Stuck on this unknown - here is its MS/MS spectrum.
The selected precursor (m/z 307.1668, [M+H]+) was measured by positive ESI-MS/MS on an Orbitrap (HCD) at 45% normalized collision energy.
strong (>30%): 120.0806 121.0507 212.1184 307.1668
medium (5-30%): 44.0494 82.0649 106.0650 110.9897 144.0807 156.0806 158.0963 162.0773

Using [M+H]+, the arithmetic 307.1668 - 1.0073 gives 306.1595 Da for M.
Filtering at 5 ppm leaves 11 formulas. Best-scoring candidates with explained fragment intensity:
C17H18N6 +0.7 ppm, 94%
C9H22N8O2S +2.9 ppm, 40%
C14H19FN6O -3.0 ppm, 94%
Result: C17H18N6 (+0.7 ppm, RDBE 12). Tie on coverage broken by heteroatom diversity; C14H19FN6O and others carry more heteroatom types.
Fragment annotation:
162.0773 C7H8N5+, loss of C10H11N
158.0963 C11H12N+, loss of C6H7N5
156.0806 C11H10N+, loss of C6H9N5
144.0807 C10H10N+, loss of C7H9N5
121.0507 C5H5N4+, loss of C12H14N2
120.0806 C8H10N+, loss of C9H9N5
106.0650 C7H8N+, loss of C10H11N5
82.0649 C5H8N+, loss of C12H11N5
44.0494 C2H6N+, loss of C15H13N5
Structural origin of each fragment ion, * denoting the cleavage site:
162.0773 *CN(C*)c1ccc2nncn2n1
144.0807 *C1CN(c2ccccc2)CC1*
121.0507 *c1ccc2nncn2n1
120.0806 *CN(C*)c1ccccc1
The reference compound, c1ccc(N2CC3CN(c4ccc5nncn5n4)CC3C2)cc1, has the formula C17H18N6.
